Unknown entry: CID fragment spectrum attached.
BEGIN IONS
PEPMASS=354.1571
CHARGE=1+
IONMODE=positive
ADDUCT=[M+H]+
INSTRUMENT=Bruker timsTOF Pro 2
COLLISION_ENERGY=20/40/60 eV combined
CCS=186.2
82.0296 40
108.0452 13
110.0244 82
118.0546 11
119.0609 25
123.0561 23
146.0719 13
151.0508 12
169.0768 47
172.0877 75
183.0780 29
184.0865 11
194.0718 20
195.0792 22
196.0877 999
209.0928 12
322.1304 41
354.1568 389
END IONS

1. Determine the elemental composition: C18H19N5O3
2. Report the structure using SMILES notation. COC1CC(c2nc(-c3cccnc3)c[nH]2)N(C(=O)c2ocnc2C)C1
